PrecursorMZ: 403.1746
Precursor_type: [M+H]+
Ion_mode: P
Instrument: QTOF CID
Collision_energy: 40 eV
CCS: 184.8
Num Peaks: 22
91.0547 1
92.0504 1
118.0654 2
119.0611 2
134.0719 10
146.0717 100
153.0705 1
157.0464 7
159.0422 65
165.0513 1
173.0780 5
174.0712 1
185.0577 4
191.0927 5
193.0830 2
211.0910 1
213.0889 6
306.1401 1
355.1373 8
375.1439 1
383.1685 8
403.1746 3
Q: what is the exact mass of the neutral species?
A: 402.1667
Q: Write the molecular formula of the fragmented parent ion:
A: C21H22F3N4O+
Q: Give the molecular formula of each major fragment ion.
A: 383.1685 C21H21F2N4O+; 355.1373 C19H17F2N4O+; 213.0889 C12H12F3+; 191.0927 C9H11N4O+; 185.0577 C10H8F3+; 159.0422 C8H6F3+; 146.0717 C8H8N3+
Q: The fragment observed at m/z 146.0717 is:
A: C8H8N3+
Q: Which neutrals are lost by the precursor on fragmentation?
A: FH (hydrogen fluoride) to 383.1685
Q: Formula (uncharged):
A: C21H21F3N4O
Q: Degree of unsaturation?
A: 12
Q: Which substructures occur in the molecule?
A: amide; benzene ring; pyridine; pyrazole; trifluoromethyl
Q: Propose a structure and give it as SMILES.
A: c12cnn(CC(=O)NCC3(c4cccc(C(F)(F)F)c4)CCC3)c1ncc(C)c2
Q: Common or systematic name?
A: 2-{5-methyl-1H-pyrazolo[3,4-b]pyridin-1-yl}-N-({1-[3-(trifluoromethyl)phenyl]cyclobutyl}methyl)acetamide
